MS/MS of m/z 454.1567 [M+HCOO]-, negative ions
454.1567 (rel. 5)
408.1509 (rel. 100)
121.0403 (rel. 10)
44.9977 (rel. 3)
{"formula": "C23H21F2N3O2", "precursor_ion": "C24H22F2N3O4-", "fragments": "408.1509 C23H20F2N3O2-; 121.0403 C6H5N2O-", "smiles": "Cc1cc(CNC(=O)c2cncc(C(=O)NCc3ccc(F)c(C)c3)c2)ccc1F", "instrument": "Orbitrap ID-X", "collision_energy": "merged NCE 15/20/60"}
